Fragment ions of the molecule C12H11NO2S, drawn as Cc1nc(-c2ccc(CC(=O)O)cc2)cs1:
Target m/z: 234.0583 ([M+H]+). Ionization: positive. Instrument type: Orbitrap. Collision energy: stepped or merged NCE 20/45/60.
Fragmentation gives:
- intense (over 30%): 147.0261 188.0526 [C11H10NS+] 234.0581 [C12H12NO2S+]
- moderate (5 to 30%): 103.0539 [C8H7+] 148.0339 189.0605 [C11H11NS+]
- faint (up to 5%): 115.0540
